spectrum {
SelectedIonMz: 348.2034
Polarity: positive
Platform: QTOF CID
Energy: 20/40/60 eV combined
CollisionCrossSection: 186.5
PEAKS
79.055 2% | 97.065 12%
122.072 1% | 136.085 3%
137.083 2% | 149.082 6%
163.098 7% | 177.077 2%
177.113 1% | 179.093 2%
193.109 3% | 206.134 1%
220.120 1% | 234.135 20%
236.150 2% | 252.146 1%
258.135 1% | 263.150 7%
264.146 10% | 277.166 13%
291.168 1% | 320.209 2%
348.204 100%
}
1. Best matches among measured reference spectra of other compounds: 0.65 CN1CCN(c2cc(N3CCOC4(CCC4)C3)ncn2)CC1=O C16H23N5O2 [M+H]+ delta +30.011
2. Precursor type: [M+H]+
3. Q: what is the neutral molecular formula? C17H25N5O3
4. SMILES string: CN1CCN(c2cc(N3CCOC4(CCCOC4)C3)ncn2)CC1=O
